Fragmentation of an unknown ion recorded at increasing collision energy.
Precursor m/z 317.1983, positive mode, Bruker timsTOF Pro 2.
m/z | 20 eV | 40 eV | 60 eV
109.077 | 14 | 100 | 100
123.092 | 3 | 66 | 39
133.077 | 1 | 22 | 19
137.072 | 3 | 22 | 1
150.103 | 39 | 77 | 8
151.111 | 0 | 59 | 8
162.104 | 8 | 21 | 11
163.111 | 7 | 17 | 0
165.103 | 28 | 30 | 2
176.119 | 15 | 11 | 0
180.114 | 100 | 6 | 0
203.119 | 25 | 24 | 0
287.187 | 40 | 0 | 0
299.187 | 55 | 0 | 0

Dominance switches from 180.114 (C9H14N3O+) to 109.077 (C6H9N2+) across the collision energy range.
Adduct	[M+H]+
Fragments	299.187 C17H23N4O+, 287.187 C16H23N4O+, 203.119 C12H15N2O+, 180.114 C9H14N3O+, 176.119 C10H14N3+, 165.103 C9H13N2O+, 162.104 C9H12N3+, 150.103 C8H12N3+
Formula	C17H24N4O2
Smiles	Cc1c(C2OCCC2NCc2noc3c2CCCC3)cnn1C
Name	(2R,3S)-2-(1,5-dimethyl-1H-pyrazol-4-yl)-N-[(4,5,6,7-tetrahydro-1,2-benzoxazol-3-yl)methyl]oxolan-3-amine
